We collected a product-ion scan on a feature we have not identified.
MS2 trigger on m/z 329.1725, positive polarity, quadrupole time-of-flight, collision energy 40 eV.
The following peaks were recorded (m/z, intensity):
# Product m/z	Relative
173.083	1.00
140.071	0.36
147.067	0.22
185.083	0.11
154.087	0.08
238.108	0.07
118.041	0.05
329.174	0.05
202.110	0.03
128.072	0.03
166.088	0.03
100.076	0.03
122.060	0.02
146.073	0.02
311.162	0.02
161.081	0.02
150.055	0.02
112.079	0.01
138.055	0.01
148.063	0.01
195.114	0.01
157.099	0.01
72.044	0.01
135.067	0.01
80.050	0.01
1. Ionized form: [M+H]+
2. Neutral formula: C16H20N6O2
3. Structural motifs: amide; lactam; nitrile; pyrimidine
4. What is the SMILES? n1c(C)cc(C#N)nc1N1CC(N2CC(C(=O)N(C)C)CC2=O)C1
5. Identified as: 1-[1-(4-cyano-6-methylpyrimidin-2-yl)azetidin-3-yl]-N,N-dimethyl-5-oxopyrrolidine-3-carboxamide
